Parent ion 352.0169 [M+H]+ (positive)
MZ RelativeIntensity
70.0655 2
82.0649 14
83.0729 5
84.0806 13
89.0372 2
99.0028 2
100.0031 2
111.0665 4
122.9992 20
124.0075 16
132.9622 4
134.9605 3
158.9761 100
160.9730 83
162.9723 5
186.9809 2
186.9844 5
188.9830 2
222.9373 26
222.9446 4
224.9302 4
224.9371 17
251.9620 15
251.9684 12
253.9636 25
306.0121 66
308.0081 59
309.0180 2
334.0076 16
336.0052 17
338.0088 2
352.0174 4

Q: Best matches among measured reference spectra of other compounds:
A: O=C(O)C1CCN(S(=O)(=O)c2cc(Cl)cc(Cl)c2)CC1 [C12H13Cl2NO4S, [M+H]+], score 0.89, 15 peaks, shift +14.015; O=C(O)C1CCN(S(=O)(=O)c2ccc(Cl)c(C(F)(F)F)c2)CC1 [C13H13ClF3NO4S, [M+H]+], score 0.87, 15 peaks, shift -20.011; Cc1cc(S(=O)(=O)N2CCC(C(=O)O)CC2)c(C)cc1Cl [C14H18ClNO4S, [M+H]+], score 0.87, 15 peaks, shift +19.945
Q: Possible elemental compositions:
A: C13H15Cl2NO4S (-0.7 ppm), C18H4F3N3S (+5.2 ppm), C11H6ClN7O5 (-6.5 ppm), C10H6FN9OS2 (-7.0 ppm); 122 CHNOPSFCl formulas within 10 ppm
Q: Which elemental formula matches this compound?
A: C13H15Cl2NO4S
Q: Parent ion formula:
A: C13H16Cl2NO4S+
Q: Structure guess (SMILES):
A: Cc1cc(Cl)c(Cl)cc1S(=O)(=O)N1CCC(C(=O)O)CC1
Q: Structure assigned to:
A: 1-(4,5-dichloro-2-methylbenzenesulfonyl)piperidine-4-carboxylic acid
Q: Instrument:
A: Bruker timsTOF Pro 2
Q: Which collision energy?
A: stepped 20/40/60 eV
Q: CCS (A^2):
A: 170.4
